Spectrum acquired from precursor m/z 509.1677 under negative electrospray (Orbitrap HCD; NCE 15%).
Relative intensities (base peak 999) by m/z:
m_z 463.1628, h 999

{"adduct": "[M+HCOO]-", "formula": "C24H24N4O6", "smiles": "CCn1c(=O)[nH]c2cc(C(=O)N3CCC(C(=O)Nc4ccc5c(c4)OCO5)CC3)ccc2c1=O"}
